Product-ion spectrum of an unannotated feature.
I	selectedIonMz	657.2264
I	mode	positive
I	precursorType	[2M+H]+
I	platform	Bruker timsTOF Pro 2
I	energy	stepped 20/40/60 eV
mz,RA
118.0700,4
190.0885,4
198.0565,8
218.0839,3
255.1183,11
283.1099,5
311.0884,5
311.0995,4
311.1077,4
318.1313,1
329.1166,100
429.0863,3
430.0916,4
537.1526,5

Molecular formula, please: C14H20N2O5S
What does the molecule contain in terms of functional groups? carboxylic acid; amide; sulfonamide; benzene ring
Compound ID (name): 2-({[4-(ethylsulfamoyl)phenyl]methyl}carbamoyl)-2,2-dimethylacetic acid
2D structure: CCNS(=O)(=O)c1ccc(CNC(=O)C(C)(C)C(=O)O)cc1
